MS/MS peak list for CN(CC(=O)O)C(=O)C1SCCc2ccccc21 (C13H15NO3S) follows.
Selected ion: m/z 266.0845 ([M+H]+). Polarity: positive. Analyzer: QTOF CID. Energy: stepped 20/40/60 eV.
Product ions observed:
dominant (above 30% of base peak) | 115.055 / 149.043
intermediate (5-30%) | 90.055 / 134.019
CCS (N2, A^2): 154.2
